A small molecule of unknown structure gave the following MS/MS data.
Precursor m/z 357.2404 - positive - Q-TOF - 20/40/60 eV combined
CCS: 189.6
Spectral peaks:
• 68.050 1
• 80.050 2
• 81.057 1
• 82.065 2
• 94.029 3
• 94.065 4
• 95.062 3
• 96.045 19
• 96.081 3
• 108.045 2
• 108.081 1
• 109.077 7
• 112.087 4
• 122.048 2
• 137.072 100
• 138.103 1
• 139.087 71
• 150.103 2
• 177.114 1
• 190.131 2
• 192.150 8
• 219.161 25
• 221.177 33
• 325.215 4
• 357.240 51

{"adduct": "[M+H]+", "formula": "C19H28N6O", "smiles": "COc1ncc(CN2CC(c3nc(C(C)C)n[nH]3)C(C3CC3)C2)c(C)n1"}
